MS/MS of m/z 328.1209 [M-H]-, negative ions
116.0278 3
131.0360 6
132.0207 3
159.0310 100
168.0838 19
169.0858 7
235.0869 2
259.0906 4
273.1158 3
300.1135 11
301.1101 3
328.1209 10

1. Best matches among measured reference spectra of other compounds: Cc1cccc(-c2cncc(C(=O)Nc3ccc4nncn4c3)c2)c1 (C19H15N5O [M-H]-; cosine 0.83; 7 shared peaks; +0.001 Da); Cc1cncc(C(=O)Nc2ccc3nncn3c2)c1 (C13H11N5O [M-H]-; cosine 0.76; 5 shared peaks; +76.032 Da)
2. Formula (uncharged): C19H15N5O
3. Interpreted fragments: 168.0838 C12H10N-, 159.0310 C7H3N4O-, 131.0360 C6H3N4-
4. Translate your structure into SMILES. c1cc(-c2cncc(C(=O)Nc3cnc4[nH]ncc4c3)c2)ccc1C
5. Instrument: Bruker timsTOF Pro 2
6. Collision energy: 40 eV
7. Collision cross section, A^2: 205.5
